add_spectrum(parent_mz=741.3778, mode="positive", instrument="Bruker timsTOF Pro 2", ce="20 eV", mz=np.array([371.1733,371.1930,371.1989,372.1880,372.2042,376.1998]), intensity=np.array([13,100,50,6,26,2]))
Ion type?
[2M+H]+
Suggest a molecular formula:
C17H22N8O2
